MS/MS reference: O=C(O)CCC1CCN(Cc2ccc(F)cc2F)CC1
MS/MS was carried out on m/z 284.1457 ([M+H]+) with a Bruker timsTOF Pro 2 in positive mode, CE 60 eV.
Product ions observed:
tall [>30%]:
127.036
medium [5-30%]:
101.020	107.030
short [<5%]:
77.039
